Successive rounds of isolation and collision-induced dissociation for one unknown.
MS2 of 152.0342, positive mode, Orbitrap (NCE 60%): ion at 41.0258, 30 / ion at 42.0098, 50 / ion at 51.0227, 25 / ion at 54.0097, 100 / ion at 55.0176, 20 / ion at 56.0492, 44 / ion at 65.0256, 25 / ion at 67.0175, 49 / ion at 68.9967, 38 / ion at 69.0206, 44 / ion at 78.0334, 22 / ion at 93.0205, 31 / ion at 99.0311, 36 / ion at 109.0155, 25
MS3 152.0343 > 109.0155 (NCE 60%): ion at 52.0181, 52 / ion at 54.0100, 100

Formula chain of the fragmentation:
C7H6NO3+ -(C2H3O)-> C5H3NO2+
In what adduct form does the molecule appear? [M+H-H2O]+. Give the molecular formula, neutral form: C7H7NO4. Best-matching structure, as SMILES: COc1cc[nH]c(=O)c1C(=O)O.
